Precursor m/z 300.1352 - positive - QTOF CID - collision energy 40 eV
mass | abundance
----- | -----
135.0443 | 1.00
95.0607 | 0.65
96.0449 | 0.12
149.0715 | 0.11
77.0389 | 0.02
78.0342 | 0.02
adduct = [M+H]+
formula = C16H17N3O3
diagnostic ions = 135.0443 = methylenedioxybenzyl or methoxybenzoyl; 77.0389 = phenyl
rdbe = 10
smiles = COc1ccccc1C(=O)NCCC(=O)Nc1ccncc1
